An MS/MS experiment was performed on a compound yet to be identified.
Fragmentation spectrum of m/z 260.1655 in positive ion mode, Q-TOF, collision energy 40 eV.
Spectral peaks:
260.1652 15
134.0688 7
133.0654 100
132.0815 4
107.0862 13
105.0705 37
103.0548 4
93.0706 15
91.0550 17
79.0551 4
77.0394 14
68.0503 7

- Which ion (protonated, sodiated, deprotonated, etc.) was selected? [M+H]+
- MONOISOTOPIC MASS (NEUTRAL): 259.1572
- Which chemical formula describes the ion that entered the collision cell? C16H22NO2+
- For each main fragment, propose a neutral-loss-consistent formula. 133.0654 C9H9O+; 107.0862 C8H11+; 105.0705 C8H9+; 93.0706 C7H9+; 91.0550 C7H7+; 79.0551 C6H7+; 77.0394 C6H5+; 68.0503 C4H6N+
- Composition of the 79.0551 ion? C6H7+
- Which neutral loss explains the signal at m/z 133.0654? C7H13NO
- Substructure-indicative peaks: 77.0394 = phenyl
- What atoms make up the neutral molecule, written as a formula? C16H21NO2
- Rings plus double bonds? 7
- Contained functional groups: amide, alcohol, benzene ring, piperidine, pyrrolidine
- Structure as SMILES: Cc1ccc(C(=O)N2C3CCC2CC(O)C3)cc1C
